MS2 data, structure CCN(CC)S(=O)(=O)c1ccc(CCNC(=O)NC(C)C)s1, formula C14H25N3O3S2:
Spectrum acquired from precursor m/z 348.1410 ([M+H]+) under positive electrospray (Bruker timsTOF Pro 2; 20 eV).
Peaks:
126.038 = 100 <C6H8NS+>; 211.091 = 84 <C10H15N2OS+>; 234.061 = 17 <C9H16NO2S2+>; 246.062 = 53 <C10H16NO2S2+>; 263.089 = 76 <C10H19N2O2S2+>; 289.068 = 72 <C11H17N2O3S2+>; 348.142 = 45 <C14H26N3O3S2+>
Ion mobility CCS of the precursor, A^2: 173.9
